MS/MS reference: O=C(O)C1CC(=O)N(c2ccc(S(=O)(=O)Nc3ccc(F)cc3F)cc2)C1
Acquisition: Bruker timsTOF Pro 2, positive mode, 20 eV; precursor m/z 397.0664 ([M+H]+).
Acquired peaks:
{"mz": [128.031, 204.066, 205.073, 206.081, 220.061, 232.072, 252.033, 268.028, 270.026, 297.051, 397.067], "int": [3.2, 9.0, 6.8, 5.8, 8.9, 3.9, 2.8, 58.3, 5.1, 12.3, 100.0]}
Ion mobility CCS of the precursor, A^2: 190.8
